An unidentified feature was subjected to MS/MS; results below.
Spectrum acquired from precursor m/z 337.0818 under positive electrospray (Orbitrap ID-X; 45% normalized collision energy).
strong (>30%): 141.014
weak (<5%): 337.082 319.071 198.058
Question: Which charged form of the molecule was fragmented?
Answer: [M+H]+
Question: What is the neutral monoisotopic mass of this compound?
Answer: 336.0744
Question: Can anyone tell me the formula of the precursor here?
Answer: C16H15F2N2O2S+
Question: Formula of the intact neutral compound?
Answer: C16H14F2N2O2S
Question: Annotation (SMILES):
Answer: CC1(C)CC(=O)c2sc(NC(=O)c3c(F)cccc3F)nc2C1
